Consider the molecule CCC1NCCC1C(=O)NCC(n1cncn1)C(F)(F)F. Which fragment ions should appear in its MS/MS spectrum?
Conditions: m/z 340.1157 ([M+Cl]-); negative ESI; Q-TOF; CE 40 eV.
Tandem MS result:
**tall** 130.0226
**medium** 113.0150; 68.0243; 244.1151; 160.0314; 103.0107; 244.1200; 140.0261; 174.0542; 153.1023
CCS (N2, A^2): 168.2
